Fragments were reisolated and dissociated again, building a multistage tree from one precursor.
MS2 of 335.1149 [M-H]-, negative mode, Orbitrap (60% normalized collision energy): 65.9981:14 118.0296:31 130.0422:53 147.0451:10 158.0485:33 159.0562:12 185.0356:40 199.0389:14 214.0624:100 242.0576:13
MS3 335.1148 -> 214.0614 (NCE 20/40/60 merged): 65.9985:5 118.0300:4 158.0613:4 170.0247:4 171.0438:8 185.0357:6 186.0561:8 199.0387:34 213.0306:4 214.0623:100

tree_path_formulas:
C18H15N4O3- -(C7H7NO)-> C11H8N3O2-
formula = C18H16N4O3
smiles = CN(Cc1ccncc1)C(=O)c1cn[nH]c1-c1ccc2c(c1)OCO2
